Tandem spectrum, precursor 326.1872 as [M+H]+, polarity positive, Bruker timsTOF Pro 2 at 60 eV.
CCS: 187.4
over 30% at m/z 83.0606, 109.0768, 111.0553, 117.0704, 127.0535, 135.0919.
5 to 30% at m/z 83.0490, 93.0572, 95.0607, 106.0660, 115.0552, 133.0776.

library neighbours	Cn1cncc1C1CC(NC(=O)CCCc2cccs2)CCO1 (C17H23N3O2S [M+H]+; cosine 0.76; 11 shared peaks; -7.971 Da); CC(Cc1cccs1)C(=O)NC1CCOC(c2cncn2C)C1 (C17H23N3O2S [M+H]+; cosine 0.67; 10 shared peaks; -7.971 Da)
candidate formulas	C17H28NO3P (-2.3 ppm), C19H23N3O2 (+2.8 ppm), C13H25F2N3O4 (-4.3 ppm), C12H20FN9O (+7.5 ppm), C12H28FN5S2 (+8.9 ppm); 27 CHNOPSFCl formulas within 10 ppm
formula	C19H23N3O2
precursor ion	C19H24N3O2+
name	N-[2-(1-methyl-1H-imidazol-5-yl)oxan-4-yl]-2-phenylcyclopropane-1-carboxamide
smiles	Cn1cncc1C1CC(NC(=O)C2CC2c2ccccc2)CCO1
